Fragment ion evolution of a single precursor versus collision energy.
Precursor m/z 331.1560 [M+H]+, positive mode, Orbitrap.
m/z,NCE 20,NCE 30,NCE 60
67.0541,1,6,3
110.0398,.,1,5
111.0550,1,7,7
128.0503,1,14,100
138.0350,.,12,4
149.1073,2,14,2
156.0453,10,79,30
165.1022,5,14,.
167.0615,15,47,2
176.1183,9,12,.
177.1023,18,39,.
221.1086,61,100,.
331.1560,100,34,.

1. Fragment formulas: 221.1086 C12H14FN2O+, 177.1023 C10H13N2O+, 176.1183 C10H14N3+, 167.0615 C8H8FN2O+, 165.1022 C9H13N2O+, 149.1073 C9H13N2+, 138.0350 C7H5FNO+
2. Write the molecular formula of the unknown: C17H19FN4O2
3. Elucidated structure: Cc1ccc(OCC2CCN(C(=O)c3cc(C)c(F)cn3)C2)nn1
